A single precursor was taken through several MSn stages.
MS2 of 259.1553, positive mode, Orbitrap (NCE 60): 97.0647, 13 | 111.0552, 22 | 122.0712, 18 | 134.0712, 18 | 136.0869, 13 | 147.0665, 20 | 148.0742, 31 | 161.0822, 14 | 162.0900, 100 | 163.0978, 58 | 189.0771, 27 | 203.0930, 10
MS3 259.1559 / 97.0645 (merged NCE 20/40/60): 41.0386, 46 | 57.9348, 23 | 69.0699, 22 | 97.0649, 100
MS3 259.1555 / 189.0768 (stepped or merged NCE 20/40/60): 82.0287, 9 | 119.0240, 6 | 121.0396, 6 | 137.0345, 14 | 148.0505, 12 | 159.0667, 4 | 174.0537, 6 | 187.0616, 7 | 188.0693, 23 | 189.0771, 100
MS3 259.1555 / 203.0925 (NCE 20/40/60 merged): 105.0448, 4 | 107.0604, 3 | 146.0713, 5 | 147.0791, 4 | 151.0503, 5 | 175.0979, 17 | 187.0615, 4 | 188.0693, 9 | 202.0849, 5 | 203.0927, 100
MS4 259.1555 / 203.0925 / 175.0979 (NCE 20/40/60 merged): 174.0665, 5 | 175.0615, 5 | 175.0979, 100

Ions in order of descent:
C14H19N4O+, minus C8H10N4 gives C6H9O+
C14H19N4O+, minus C5H10 gives C9H9N4O+
C14H19N4O+, minus C4H8 gives C10H11N4O+, minus CO gives C9H11N4+
1. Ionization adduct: [M+H]+
2. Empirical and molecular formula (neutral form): C14H18N4O
3. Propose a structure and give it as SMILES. Cc1nn(C)c2ncc(NC(=O)C3CC3(C)C)cc12
